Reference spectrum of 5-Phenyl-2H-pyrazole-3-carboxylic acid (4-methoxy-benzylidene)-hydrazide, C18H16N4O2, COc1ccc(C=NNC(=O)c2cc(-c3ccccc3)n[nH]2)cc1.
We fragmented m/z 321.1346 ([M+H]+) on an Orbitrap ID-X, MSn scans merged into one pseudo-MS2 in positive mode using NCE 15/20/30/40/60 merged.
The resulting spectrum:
(43.0290,4) (63.0228,7) (65.0385,3) (77.0384,4) (89.0384,22) (91.0541,3) (92.0255,5) (95.0490,8) (105.0445,3) (115.0541,23) (116.0493,56) (121.0646,4) (125.0594,4) (134.0598,14) (135.0551,3) (151.0863,20) (171.0552,55) (188.0817,7) (189.0657,76) (321.1345,100)
